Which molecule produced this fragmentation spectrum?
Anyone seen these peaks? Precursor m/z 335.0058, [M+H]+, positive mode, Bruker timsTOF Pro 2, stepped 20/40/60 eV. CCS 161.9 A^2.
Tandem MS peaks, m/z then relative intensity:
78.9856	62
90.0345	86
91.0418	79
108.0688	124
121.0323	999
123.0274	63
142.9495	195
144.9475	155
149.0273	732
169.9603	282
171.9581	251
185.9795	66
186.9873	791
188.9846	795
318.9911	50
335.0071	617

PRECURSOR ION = C11H16BrN2O3S+
FORMULA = C11H15BrN2O3S
GROUPS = amide; pyridine; aryl bromide
SMILES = Cc1nc(NC(=O)CCCS(C)(=O)=O)ccc1Br
NAME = N-(5-bromo-6-methylpyridin-2-yl)-4-methanesulfonylbutanamide
